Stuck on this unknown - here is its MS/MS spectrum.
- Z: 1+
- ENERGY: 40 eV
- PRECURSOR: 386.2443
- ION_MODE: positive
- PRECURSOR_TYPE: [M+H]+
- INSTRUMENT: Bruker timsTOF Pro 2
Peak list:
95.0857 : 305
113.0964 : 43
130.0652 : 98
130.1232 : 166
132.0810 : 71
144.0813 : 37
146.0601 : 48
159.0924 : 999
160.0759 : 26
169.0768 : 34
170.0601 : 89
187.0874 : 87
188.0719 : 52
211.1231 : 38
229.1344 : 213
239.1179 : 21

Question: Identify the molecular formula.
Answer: C22H31N3O3
Question: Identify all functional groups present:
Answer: amide, alcohol, benzene ring, indole
Question: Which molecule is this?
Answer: N-[2-(2-hydroxyethyl)cyclopentyl]-3-(1H-indol-3-yl)-2-(2-methylpropanamido)propanamide
Question: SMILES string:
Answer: CC(C)C(=O)NC(Cc1c[nH]c2ccccc12)C(=O)NC1CCCC1CCO
